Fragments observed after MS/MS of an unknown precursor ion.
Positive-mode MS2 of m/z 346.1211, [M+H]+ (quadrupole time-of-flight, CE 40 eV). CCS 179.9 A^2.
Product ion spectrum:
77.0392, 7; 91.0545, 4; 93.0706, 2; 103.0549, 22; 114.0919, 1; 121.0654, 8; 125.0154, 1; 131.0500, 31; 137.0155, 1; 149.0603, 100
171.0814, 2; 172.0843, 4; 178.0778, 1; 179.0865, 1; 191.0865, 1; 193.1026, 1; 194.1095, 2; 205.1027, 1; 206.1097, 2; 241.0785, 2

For [M+H]+ the neutral molecule weighs 346.1211 - 1.0073 = 345.1138.
Accurate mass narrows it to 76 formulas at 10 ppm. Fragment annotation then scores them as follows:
C14H17F2N3O5 +0.6 ppm, 100%
C19H20ClNO3 +1.9 ppm, 98%
C17H19N3O3S -2.6 ppm, 100%
C19H20ClNO3 and C14H17F2N3O5 explain the fragments about equally well. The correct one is C19H20ClNO3 (+1.9 ppm, RDBE 10).
Top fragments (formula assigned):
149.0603 C9H9O2+, loss of C10H12ClNO
131.0500 C9H7O+, loss of C10H14ClNO2
121.0654 C8H9O+, loss of C11H12ClNO2
103.0549 C8H7+, loss of C11H14ClNO3
77.0392 C6H5+, loss of C13H16ClNO3; phenyl
Q: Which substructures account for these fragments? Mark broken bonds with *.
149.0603 *C(=O)c1ccc(C)c(CO)c1
131.0500 *Cc1cc(C(*)=O)ccc1C
121.0654 *c1ccc(C)c(CO)c1
103.0549 *Cc1cc(*)ccc1C
Compound: Cc1ccc(C(=O)N2CCOC(c3ccccc3Cl)C2)cc1CO; Formula: C19H20ClNO3
